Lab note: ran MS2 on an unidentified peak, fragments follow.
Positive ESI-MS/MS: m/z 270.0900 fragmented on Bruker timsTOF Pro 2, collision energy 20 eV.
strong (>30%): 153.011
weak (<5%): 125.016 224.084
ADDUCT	[M+H]+
FORMULA	C13H16ClNO3
SMILES	CCC(C(=O)O)N(C)C(=O)c1ccc(C)cc1Cl
